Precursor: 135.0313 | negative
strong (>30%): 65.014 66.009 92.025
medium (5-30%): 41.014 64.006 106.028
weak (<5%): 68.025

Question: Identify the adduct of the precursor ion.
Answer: [M-H]-
Question: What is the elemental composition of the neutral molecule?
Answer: C5H4N4O
Question: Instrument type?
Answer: Orbitrap ID-X
Question: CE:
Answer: NCE 60
